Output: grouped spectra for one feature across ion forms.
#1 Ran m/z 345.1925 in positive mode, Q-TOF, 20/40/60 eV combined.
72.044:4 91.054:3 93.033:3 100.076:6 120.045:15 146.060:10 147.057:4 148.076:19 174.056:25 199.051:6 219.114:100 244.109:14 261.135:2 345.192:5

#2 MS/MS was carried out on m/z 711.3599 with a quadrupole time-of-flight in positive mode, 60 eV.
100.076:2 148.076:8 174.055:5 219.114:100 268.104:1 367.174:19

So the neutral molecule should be 344.1852 from 345.1925 as [M+H]+; 344.1853 from 711.3599 as [2M+Na]+.
Formula	C18H24N4O3
Fragments	from the [2M+Na]+ precursor, 367.174 C18H24N4NaO3+, 219.114 C12H15N2O2+, 174.055 C10H8NO2+, 148.076 C9H10NO+
Smiles	CN(C)C(=O)C1CN(Cc2noc(C(C)(C)C)n2)c2ccccc2O1
